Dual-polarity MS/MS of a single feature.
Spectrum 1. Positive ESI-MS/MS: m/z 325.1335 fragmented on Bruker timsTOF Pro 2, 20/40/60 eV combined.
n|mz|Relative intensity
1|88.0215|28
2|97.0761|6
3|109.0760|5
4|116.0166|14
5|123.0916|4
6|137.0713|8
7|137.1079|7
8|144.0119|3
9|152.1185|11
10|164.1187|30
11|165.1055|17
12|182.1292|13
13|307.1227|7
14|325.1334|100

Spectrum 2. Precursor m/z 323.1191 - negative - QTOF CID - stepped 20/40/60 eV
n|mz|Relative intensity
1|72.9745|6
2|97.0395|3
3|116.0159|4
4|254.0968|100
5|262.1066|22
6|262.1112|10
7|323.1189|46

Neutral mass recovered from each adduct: 324.1262 from 325.1335 as [M+H]+; 324.1264 from 323.1191 as [M-H]-.
Which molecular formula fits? C14H20N4O3S
Major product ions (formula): from the [M+H]+ precursor, 182.1292 C9H16N3O+; 164.1187 C9H14N3+; 152.1185 C8H14N3+; 116.0166 C4H6NOS+; 88.0215 C3H6NS+
Enter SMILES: CCn1ccnc1C1OCCC1NC(=O)CN1CSCC1=O
Record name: N-[(2S,3S)-2-(1-ethyl-1H-imidazol-2-yl)oxolan-3-yl]-2-(4-oxo-1,3-thiazolidin-3-yl)acetamide
